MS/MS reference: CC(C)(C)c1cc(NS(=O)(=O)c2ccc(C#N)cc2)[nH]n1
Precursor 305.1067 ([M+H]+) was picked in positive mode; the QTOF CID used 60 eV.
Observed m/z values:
big peaks (above 30% of base peak): 124.088 [C6H10N3+]
mid-size peaks (5-30%): 80.050, 83.048, 84.056 [C3H6N3+], 94.066 [C6H8N+], 96.057, 108.081 [C7H10N+]
small peaks (below 5%): 97.077, 107.061 [C6H7N2+], 109.064, 156.057
CCS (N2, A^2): 178.6
